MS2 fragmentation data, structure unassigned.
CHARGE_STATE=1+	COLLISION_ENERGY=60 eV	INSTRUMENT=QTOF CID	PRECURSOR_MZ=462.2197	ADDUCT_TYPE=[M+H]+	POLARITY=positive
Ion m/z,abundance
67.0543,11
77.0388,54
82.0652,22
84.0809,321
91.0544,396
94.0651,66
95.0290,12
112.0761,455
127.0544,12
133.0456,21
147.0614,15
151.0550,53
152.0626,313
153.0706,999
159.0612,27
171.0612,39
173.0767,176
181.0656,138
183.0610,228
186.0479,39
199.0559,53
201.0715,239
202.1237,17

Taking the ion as [M+H]+, the neutral mass is 462.2197 - 1.0073 = 461.2124 Da.
formula_candidates=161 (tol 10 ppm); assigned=C27H28FN3O3; error=+2.1 ppm; rdbe=15
Can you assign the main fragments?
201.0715 C13H10FO+, loss of C14H19N3O2
183.0610 C13H8F+, loss of C14H21N3O3
112.0761 C6H10NO+, loss of C21H19FN2O2
91.0544 C7H7+, loss of C20H22FN3O3; benzyl/tropylium
84.0809 C5H10N+, loss of C22H19FN2O3; tetrahydropyridinium (piperidine type)
Solution: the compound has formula C27H28FN3O3 and SMILES O=C(NCc1ccccc1)C1CCN(C(=O)NCc2ccccc2Oc2ccc(F)cc2)CC1.
